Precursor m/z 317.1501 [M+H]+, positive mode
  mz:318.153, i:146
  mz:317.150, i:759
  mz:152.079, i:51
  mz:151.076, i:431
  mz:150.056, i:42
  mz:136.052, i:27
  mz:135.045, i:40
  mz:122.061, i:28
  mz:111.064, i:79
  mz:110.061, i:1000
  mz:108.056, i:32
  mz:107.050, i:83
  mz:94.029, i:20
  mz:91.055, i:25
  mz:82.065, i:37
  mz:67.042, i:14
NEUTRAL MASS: 316.1423
FORMULA: C17H20N2O4
PRECURSOR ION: C17H21N2O4+
FRAGMENTS: 151.076 C9H11O2+, 150.056 C8H8NO2+, 135.045 C8H7O2+, 110.061 C6H8NO+, 107.050 C7H7O+
RDBE: 9
SMILES: COc1ccc(CNC(=O)COc2ccc(C)nc2)cc1OC
NAME: N-[(3,4-dimethoxyphenyl)methyl]-2-[(6-methylpyridin-3-yl)oxy]acetamide
INSTRUMENT: Bruker timsTOF Pro 2
COLLISION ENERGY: 20/40/60 eV combined
CCS: 164.5
